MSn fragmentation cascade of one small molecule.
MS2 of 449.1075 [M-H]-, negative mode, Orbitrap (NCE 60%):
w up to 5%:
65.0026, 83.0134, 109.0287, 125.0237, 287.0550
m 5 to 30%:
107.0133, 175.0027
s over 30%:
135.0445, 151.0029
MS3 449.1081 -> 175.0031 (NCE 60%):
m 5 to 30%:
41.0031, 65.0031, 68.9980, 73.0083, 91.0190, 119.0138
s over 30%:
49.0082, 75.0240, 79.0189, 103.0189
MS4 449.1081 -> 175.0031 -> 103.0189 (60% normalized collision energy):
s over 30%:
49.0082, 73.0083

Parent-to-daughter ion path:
C21H21O11- -(C12H18O7)-> C9H3O4- -(C2O3)-> C7H3O-
Which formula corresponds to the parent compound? C21H22O11. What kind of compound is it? Flavonoid glycosides. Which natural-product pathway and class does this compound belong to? Shikimates and Phenylpropanoids; Flavonoids; Flavanones. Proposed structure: O=C1CC(c2ccc(O)c(O)c2)Oc2cc(OC3OC(CO)C(O)C(O)C3O)cc(O)c21. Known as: Eriodictyol-7-O-glucoside. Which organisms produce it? Viscum coloratum, Viscum articulatum, Mentha x piperita, Coleogyne ramosissima, among others.
